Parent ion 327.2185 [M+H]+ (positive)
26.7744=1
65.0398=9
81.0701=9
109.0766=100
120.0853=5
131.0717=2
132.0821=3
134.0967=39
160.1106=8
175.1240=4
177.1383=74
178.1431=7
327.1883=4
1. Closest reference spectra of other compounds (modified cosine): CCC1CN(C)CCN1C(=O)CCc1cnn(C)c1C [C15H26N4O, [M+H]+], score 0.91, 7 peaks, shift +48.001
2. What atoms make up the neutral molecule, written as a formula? C19H26N4O
3. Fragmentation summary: 177.1383 C11H17N2+; 175.1240 C11H15N2+; 160.1106 C11H14N+; 134.0967 C9H12N+; 109.0766 C6H9N2+
4. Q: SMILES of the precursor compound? Cc1cccc(N2CCN(C(=O)CC(C)c3cnn(C)c3)CC2)c1
5. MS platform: Bruker timsTOF Pro 2
6. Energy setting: 40 eV
7. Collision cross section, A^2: 248.0
